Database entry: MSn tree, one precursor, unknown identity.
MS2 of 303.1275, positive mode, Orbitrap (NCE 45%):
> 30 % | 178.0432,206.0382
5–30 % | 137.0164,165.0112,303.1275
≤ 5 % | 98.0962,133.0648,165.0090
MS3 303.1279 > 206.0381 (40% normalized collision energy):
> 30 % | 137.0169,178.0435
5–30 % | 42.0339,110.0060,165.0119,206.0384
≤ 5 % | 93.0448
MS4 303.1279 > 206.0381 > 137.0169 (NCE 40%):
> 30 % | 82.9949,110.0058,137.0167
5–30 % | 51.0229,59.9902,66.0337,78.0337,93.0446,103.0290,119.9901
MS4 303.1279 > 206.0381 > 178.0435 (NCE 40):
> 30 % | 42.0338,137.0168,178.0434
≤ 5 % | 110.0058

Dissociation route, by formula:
C15H19N4OS+ -(C6H11N)-> C9H8N3OS+ -(CO)-> C8H8N3S+
{"adduct": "[M+H]+", "formula": "C15H18N4OS", "smiles": "Cc1nc(N)c2c(C)c(C(=O)N3CCCC4CC43)sc2n1"}
